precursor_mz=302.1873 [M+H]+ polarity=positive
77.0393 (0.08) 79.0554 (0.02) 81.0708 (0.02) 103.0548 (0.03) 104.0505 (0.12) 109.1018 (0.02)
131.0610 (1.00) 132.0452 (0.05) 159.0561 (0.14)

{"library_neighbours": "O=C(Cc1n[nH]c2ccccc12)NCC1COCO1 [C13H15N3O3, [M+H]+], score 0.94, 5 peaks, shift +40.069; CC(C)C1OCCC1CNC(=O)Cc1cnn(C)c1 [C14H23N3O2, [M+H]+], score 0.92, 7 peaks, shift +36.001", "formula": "C17H23N3O2", "fragments": "159.0561 C9H7N2O+, 131.0610 C8H7N2+, 77.0393 C6H5+", "smiles": "O=C(Cc1ccc2[nH]ncc2c1)NCCC1CCCCC1O", "instrument": "Bruker timsTOF Pro 2", "collision_energy": "60 eV", "ccs": "177.0"}
